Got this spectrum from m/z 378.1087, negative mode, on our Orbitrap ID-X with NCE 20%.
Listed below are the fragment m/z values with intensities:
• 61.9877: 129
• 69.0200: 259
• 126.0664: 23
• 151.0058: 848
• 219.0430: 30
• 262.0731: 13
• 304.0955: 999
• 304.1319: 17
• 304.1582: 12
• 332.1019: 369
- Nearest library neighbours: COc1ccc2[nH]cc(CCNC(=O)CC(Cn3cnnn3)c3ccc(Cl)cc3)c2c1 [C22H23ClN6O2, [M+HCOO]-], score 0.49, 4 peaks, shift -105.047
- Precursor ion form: [M+HCOO]-
- Candidate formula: C14H16ClN7O
- Precursor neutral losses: CH2O2 (formic acid from the adduct) to 332.1019
- Detected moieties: amide, benzene ring, imidazole, aryl chloride
- SMILES: O=C(CCCn1cnnn1)NCCn1cnc2cc(Cl)ccc21
